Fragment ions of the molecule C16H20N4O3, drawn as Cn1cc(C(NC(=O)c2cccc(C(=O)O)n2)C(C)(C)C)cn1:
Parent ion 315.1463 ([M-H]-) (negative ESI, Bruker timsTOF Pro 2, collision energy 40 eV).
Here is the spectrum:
78.0351 [100.0], 214.0855 [62.3], 121.0405 [53.8]
213.0775 [51.2], 199.0624 [35.3], 271.1577 [23.9]
81.0463 [12.9], 108.0573 [9.2], 172.0498 [7.7]
91.0302 [6.5], 192.1125 [5.5], 120.0321 [5.3]
105.0217 [4.9], 174.0682 [4.8], 137.1071 [3.0]
CCS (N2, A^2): 178.9
